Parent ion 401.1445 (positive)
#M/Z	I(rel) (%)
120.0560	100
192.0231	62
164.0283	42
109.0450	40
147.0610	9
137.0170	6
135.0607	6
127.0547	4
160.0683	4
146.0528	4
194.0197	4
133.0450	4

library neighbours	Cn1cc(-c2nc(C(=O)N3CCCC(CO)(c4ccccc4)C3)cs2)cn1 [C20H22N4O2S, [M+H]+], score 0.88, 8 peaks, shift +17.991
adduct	[M+H]+
candidate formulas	C20H21FN4O2S (+0.7 ppm), C12H25N4O9P (+3.3 ppm), C15H27ClF2N4S2 (+9.6 ppm); 154 CHNOPSFCl formulas within 10 ppm
formula	C20H21FN4O2S
fragments	192.0231 C8H6N3OS+; 147.0610 C10H8F+; 135.0607 C9H8F+; 127.0547 C10H7+; 109.0450 C7H6F+
diagnostic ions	109.0450 = fluorobenzyl
smiles	Cn1cc(-c2nc(C(=O)NCC3(c4cccc(F)c4)CCOCC3)cs2)cn1
instrument	Bruker timsTOF Pro 2
collision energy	60 eV
ccs	200.3
